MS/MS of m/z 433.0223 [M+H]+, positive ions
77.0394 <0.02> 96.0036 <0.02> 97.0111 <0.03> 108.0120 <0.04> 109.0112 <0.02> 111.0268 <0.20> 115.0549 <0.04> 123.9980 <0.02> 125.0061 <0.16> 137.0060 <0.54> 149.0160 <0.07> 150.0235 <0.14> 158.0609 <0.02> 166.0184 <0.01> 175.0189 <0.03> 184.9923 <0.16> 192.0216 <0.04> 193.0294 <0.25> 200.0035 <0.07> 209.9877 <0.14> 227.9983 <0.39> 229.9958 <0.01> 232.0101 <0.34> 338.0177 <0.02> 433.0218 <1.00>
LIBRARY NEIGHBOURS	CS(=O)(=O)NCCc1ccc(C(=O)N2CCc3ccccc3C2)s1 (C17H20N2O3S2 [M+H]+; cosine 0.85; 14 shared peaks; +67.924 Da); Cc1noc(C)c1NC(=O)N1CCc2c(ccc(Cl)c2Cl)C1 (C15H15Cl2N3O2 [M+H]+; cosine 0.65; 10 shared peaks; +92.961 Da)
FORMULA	C17H18Cl2N2O3S2
FRAGMENTS	232.0101 C8H10NO3S2+; 227.9983 C10H8Cl2NO+; 184.9923 C9H7Cl2+; 137.0060 C7H5OS+; 111.0268 C6H7S+
RDBE	9
NAME	N-{2-[5-(5,6-dichloro-1,2,3,4-tetrahydroisoquinoline-2-carbonyl)thiophen-2-yl]ethyl}methanesulfonamide
SMILES	CS(=O)(=O)NCCc1ccc(C(=O)N2CCc3c(ccc(Cl)c3Cl)C2)s1
INSTRUMENT	Bruker timsTOF Pro 2
COLLISION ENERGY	stepped 20/40/60 eV
CCS	195.0
